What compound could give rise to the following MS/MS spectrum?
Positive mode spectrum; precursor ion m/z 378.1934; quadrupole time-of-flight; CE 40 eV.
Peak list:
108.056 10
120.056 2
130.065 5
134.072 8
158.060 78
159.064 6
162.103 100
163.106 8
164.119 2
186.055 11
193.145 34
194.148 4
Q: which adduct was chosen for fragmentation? [M+H]+. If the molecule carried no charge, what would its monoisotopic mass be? 377.1852. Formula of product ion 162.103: C9H12N3+. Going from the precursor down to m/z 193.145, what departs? C11H7NO2. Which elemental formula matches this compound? C21H23N5O2. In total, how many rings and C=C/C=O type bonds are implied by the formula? 13. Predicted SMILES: CN(C(=O)Cc1cc2ccccc2[nH]c1=O)C1CCCN(c2cccnn2)C1.
